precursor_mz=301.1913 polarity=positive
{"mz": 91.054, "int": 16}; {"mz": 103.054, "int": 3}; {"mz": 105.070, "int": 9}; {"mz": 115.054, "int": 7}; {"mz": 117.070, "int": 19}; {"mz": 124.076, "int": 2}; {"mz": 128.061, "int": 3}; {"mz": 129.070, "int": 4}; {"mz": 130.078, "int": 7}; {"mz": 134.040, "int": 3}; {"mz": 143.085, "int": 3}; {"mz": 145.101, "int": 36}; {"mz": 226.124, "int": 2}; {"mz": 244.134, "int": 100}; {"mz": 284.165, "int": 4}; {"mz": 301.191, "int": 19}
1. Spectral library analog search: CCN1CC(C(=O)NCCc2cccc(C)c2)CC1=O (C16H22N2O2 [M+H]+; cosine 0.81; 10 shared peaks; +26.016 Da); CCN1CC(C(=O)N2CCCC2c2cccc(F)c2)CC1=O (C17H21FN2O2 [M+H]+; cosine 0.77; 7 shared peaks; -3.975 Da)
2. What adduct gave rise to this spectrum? [M+H]+
3. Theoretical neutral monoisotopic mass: 300.1838
4. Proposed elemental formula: C18H24N2O2
5. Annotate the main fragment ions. 244.134 C15H18NO2+, 145.101 C11H13+, 117.070 C9H9+
6. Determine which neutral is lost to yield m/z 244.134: C3H7N
7. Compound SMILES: CC1(C)NC(=O)CC1C(=O)N1CCCC1(C)c1ccccc1
8. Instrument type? Bruker timsTOF Pro 2
9. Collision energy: stepped 20/40/60 eV
10. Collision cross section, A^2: 166.9
